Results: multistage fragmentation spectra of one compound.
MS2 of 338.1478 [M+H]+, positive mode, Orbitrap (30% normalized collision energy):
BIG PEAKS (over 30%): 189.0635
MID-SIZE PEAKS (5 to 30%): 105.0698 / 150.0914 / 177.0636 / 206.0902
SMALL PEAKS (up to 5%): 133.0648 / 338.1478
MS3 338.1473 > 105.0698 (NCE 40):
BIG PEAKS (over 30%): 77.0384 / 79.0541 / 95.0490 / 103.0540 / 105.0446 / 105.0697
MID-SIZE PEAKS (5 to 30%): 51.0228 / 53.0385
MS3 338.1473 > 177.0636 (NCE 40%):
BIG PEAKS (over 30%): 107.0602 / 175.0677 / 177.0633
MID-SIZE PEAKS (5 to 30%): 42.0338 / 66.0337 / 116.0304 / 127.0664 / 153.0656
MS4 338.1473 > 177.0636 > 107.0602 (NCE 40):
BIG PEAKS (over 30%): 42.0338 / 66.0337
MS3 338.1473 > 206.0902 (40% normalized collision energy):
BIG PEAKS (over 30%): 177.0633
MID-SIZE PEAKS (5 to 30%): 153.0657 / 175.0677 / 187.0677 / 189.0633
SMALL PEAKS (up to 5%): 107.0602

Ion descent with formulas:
C17H19F3N3O+ -(C9H10F3N3O)-> C8H9+
C17H19F3N3O+ -(C10H11NO)-> C7H8F3N2+ -(CHF3)-> C6H7N2+
C17H19F3N3O+ -(C9H8O)-> C8H11F3N3+
Formula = C17H18F3N3O
Smiles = Cc1cc(C(F)(F)F)nc(CCNC(=O)CCc2ccccc2)n1
